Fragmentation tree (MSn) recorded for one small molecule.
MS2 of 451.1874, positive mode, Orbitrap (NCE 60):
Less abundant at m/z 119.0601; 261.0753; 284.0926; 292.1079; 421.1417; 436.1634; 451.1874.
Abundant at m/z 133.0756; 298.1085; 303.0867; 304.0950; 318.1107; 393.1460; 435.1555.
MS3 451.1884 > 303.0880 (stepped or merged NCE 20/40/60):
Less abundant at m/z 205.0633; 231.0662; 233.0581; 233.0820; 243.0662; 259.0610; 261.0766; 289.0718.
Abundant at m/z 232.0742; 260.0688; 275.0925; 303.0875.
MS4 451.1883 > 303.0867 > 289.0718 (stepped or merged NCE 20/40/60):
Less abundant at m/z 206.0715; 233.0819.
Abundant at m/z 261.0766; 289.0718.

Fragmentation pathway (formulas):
C26H23N6O2+ -(C9H12N2)-> C17H11N4O2+ -(CH2)-> C16H9N4O2+
Q: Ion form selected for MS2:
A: [M+H]+
Q: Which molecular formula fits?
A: C26H22N6O2
Q: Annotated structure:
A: COc1cc(OC)cc(-n2c(N)c(-c3nc4ccccc4n3C)c3nc4ccccc4nc32)c1
